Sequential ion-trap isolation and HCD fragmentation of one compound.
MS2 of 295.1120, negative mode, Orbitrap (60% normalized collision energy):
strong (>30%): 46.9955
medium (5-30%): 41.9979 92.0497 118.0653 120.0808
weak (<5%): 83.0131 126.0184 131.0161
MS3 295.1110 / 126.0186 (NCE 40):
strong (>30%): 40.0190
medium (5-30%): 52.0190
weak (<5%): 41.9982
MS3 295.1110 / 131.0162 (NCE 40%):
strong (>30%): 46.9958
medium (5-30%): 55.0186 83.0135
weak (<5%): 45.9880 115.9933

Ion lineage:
C14H19N2O3S-, minus C9H12N2O gives C5H7O2S-
Q: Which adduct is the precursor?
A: [M-H]-
Q: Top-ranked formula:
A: C14H20N2O3S
Q: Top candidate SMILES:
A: CCN(C(=O)NC(CCSC)C(=O)O)c1ccccc1
